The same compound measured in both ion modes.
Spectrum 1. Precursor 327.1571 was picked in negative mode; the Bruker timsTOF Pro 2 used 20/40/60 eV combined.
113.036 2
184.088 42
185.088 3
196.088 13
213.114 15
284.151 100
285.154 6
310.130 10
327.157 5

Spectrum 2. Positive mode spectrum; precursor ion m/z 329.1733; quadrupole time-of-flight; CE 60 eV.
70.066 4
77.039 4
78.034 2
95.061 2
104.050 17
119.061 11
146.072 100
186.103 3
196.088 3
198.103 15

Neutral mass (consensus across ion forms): 328.1644 from 327.1571 as [M-H]-, 328.1660 from 329.1733 as [M+H]+
Formula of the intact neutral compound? C16H20N6O2. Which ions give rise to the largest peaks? from the [M-H]- precursor, 310.130 C16H16N5O2-, 284.151 C15H18N5O-, 213.114 C12H13N4-, 196.088 C12H10N3-, 184.088 C11H10N3-. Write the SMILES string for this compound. CC(NC(N)=O)C(=O)N1CCCC1c1nc(-c2ccccc2)n[nH]1.
